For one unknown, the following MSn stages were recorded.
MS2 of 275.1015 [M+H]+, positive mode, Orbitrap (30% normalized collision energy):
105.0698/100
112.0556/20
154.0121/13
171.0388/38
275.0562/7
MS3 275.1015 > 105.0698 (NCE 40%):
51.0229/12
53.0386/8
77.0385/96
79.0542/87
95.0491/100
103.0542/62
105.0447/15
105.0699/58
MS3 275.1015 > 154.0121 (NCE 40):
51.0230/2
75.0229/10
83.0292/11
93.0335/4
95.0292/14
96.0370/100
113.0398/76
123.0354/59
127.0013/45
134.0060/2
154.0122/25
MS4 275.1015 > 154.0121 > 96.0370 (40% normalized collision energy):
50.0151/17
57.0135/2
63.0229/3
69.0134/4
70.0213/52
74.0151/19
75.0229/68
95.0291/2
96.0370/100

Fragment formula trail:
C15H16FN2S+ -(C7H7FN2S)-> C8H9+
C15H16FN2S+ -(C8H11N)-> C7H5FNS+ -(CNS)-> C6H5F+
{"formula": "C15H15FN2S", "smiles": "CC(NC(=S)Nc1ccc(F)cc1)c1ccccc1"}
